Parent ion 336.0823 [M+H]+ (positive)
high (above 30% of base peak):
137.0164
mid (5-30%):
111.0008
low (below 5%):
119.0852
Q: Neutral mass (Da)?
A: 335.0762
Q: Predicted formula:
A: C15H17N3O2S2
Q: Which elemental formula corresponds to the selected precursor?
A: C15H18N3O2S2+
Q: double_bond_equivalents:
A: 9
Q: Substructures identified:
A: sulfonamide, benzene ring, imidazole, thiazole
Q: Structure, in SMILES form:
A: Cc1cc(C)c(S(=O)(=O)NCc2cn3ccsc3n2)c(C)c1
Q: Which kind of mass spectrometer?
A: Orbitrap ID-X
Q: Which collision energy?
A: 60% (normalized)
